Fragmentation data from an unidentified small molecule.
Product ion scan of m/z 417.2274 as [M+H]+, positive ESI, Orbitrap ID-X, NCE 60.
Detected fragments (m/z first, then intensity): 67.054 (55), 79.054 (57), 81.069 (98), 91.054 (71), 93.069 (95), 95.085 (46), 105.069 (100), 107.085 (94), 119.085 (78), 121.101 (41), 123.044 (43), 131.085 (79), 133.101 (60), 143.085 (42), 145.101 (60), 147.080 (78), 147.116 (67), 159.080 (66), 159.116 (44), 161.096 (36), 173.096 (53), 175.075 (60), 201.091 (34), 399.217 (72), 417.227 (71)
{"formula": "C24H32O6", "class": "Lipids and lipid-like molecules / Steroids and steroid derivatives", "smiles": "CC12CCC(O)CC1CCC1C2C(=O)C(O)C2(C)C(c3ccc(=O)oc3)CCC12O", "reported_from": "Bufo gargarizans, Bufo bufo"}
